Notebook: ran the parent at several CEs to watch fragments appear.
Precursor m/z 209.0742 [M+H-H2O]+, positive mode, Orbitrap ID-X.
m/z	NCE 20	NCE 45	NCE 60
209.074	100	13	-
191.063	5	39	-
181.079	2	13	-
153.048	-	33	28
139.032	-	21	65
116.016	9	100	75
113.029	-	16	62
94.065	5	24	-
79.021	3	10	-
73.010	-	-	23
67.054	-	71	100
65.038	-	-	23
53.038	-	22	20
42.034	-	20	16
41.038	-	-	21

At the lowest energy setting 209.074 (C10H13N2OS+) is the base peak; at the highest, 67.054 (C5H7+) is.
{"fragments": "191.063 C10H11N2S+, 181.079 C9H13N2S+, 153.048 C7H9N2S+, 139.032 C6H7N2S+, 94.065 C6H8N+, 67.054 C5H7+, 65.038 C5H5+, 53.038 C4H5+", "formula": "C10H14N2O2S", "smiles": "Cc1csc(N2CCCC(C(=O)O)C2)n1"}
